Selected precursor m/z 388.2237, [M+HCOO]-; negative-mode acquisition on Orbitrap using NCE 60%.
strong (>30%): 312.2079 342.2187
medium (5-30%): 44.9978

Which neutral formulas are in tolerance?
C17H33ClF3N (+0.4 ppm), C20H29N3O2 (-1.4 ppm), C13H26FN9O (+3.1 ppm); 11 CHNOPSFCl formulas within 5 ppm
Anyone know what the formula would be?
C20H29N3O2
Major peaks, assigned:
342.2187 C20H28N3O2-, 312.2079 C19H26N3O-
Which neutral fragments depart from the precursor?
CH2O2 (formic acid from the adduct) to 342.2187
Count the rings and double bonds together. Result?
8
Give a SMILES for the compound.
c1(C2CCOC2)[nH]ncc1C(=O)N(C)CC12CC3CC(CC(C3)C1)C2
